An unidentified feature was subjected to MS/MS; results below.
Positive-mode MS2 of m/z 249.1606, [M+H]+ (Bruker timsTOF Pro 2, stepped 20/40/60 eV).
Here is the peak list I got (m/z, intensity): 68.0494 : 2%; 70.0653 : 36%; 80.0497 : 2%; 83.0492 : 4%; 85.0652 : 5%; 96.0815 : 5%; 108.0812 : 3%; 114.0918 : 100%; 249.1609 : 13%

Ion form [M+H]+; neutral M computed as 249.1606 - 1.0073 = 248.1533.
Taking C14H20N2O2 from the 7 candidates at 10 ppm (+3.4 ppm error, RDBE 6).
Interpretation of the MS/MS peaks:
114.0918 C6H12NO+, loss of C8H9NO
108.0812 C7H10N+, loss of C7H11NO2
96.0815 C6H10N+, loss of C8H11NO2
85.0652 C5H9O+, loss of C9H12N2O
83.0492 C5H7O+, loss of C9H14N2O
70.0653 C4H8N+, loss of C10H13NO2
Which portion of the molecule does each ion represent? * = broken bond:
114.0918 *CNCC1CCCO1
108.0812 *Nc1ccccc1C
85.0652 *CC1CCCO1
83.0492 *CC1CCCO1
Pretty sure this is Cc1ccccc1NC(=O)CNCC1CCCO1 - formula checks out as C14H20N2O2.
